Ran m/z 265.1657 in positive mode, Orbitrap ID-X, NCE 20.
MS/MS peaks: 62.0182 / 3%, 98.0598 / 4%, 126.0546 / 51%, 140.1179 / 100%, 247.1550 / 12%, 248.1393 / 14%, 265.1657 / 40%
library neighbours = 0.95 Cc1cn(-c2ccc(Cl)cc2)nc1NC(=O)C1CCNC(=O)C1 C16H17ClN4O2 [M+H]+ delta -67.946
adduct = [M+H]+
neutral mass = 264.1586
candidate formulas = C13H20N4O2 (-0.8 ppm), C13H28OS2 (+1.0 ppm), C8H21ClN8 (+2.5 ppm), C12H24O6 (+4.3 ppm)
formula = C13H20N4O2
neutral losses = H3N (ammonia) to 248.1393, H2O (water) to 247.1550
smiles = CC(C)Cn1cc(NC(=O)C2CCNC(=O)C2)cn1
